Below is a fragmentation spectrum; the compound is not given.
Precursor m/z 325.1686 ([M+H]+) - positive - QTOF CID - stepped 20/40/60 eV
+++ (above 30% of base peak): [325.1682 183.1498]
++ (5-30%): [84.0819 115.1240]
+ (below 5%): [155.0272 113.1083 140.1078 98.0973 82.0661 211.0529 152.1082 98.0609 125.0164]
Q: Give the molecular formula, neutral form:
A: C17H25ClN2O2
Q: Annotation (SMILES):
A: CNCC1CCN(C(=O)CCCOc2ccc(Cl)c(C)c2)C1
